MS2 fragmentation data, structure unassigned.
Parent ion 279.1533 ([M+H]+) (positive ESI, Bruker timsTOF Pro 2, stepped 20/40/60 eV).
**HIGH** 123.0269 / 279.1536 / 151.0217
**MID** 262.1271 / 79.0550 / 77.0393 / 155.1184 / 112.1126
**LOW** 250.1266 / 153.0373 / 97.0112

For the [M+H]+ case the neutral comes to 279.1533 - 1.0073 = 278.1460 Da.
Tolerance 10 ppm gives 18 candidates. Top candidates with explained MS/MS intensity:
C12H23FN2O2S -1.5 ppm, 7%
C15H22N2OS +2.7 ppm, 89%
C12H20F2N2O3 +6.6 ppm, 8%
C8H19FN8S +8.2 ppm, 47%
Going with C15H22N2OS here - most fragments fit it, +2.7 ppm off, RDBE 6.
My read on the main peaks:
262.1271 C15H20NOS+, loss of ammonia (H3N)
155.1184 C8H15N2O+, loss of C7H8S
151.0217 C8H7OS+, loss of C7H16N2
123.0269 C7H7S+, loss of C8H16N2O
79.0550 C6H7+, loss of C9H16N2OS
With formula C15H22N2OS, the structure that explains the spectrum is CC(N)C1CCCN(C(=O)c2sccc2C2CC2)C1.
